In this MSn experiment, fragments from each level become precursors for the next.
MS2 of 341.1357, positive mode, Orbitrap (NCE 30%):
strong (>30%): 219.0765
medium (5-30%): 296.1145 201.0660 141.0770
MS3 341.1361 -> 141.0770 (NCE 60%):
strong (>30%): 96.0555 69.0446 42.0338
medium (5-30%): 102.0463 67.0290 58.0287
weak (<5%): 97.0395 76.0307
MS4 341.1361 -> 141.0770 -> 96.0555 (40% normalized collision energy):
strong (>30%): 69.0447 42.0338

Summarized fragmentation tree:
C16H17N6O3+ -(C11H8N2O2)-> C5H9N4O+ -(CH3NO)-> C4H6N3+
adduct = [M+H]+
formula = C16H16N6O3
smiles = COc1cccc(-c2cc(C(=O)Nc3cnn(CC(N)=O)c3)[nH]n2)c1
